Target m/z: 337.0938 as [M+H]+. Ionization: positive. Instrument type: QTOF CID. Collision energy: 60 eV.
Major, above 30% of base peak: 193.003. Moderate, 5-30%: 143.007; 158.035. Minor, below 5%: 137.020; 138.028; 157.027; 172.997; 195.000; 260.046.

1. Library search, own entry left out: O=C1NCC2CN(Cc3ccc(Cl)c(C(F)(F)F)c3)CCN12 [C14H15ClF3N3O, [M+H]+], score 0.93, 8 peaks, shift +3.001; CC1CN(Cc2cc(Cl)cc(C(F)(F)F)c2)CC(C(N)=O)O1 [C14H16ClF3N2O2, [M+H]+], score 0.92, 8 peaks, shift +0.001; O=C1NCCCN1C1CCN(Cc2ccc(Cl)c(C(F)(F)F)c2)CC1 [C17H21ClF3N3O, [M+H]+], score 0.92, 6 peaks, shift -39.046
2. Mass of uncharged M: 336.0852
3. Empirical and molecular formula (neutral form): C14H16ClF3N2O2
4. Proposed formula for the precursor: C14H17ClF3N2O2+
5. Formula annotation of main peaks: 193.003 C8H5ClF3+; 138.028 C8H4F2+
6. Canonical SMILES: COC1CC(C(N)=O)N(Cc2cc(Cl)cc(C(F)(F)F)c2)C1
